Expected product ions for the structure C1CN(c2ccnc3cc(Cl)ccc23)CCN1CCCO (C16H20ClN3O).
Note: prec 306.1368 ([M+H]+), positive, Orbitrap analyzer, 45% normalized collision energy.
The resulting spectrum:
Major (over 30%)	164.0264	205.0530	306.1373
Moderate (5 to 30%)	70.0651	84.0682	84.0807	102.0914	129.1024	143.1181	177.0343	191.0373
Minor (up to 5%)	56.0495	72.0807	169.0763	170.0842	178.0421
